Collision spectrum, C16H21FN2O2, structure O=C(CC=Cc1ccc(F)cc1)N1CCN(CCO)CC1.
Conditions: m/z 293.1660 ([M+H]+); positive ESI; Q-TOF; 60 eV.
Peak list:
135.0610 487 C9H8F+, 133.0457 541 C9H6F+, 131.1189 53 C6H15N2O+, 115.0550 999, 109.0456 524 C7H6F+, 88.0766 97 C4H10NO+, 84.0691 80 C4H8N2+, 83.0296 43
